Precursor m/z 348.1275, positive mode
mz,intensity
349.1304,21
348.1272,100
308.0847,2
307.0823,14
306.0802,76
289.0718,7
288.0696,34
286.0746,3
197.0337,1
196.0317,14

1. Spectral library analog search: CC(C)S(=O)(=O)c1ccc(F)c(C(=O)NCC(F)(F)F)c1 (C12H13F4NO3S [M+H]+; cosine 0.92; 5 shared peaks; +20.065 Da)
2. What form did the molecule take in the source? [M+H]+
3. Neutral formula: C16H15F2N5O2
4. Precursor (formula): C16H16F2N5O2+
5. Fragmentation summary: 306.0802 C13H10F2N5O2+, 288.0696 C13H8F2N5O+, 196.0317 C8H4F2N3O+
6. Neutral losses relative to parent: C3H6 (propene) to 306.0802
7. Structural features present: amide; pyridine
8. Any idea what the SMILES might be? c1cnc(OC(C)C)c(NC(=O)c2ccc3nnc(C(F)F)n3c2)c1
9. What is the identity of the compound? 3-(difluoromethyl)-N-[2-(propan-2-yloxy)pyridin-3-yl]-[1,2,4]triazolo[4,3-a]pyridine-6-carboxamide
10. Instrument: Bruker timsTOF Pro 2
11. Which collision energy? 20 eV
12. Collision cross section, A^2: 183.6
